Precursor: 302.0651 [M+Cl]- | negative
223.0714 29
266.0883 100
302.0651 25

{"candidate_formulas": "C9H17NO8 (+1.1 ppm), C10H21NO3S2 (-2.2 ppm), C10H13N5O4 (-4.0 ppm); 9 CHNOPSFCl formulas within 5 ppm", "formula": "C10H13N5O4", "fragments": "266.0883 C10H12N5O4-; 223.0714 C10H11N2O4-", "neutral_losses": "ClH (hydrogen chloride) to 266.0883", "groups": "alcohol, pyrimidine", "smiles": "Cc1cn(C2CC(N=[N+]=[N-])C(CO)O2)c(=O)[nH]c1=O", "name": "zidovudine [azt]", "instrument": "Orbitrap ID-X", "collision_energy": "NCE 15"}
